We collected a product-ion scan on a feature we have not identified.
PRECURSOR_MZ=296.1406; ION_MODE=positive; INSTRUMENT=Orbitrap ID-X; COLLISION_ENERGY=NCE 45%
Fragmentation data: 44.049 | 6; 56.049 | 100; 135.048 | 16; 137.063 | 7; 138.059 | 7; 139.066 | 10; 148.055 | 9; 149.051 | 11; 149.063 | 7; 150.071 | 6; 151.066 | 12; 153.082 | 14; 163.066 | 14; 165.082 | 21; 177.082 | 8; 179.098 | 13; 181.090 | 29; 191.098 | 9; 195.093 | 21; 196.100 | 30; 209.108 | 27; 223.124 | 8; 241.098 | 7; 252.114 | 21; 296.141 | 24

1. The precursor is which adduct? [M+H]+
2. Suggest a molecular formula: C14H18FN3O3
3. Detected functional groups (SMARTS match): primary amine, aniline nitrogen, carbamate, benzene ring, morpholine, aryl fluoride
4. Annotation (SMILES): NCC1CN(c2ccc(N3CCOCC3)c(F)c2)C(=O)O1
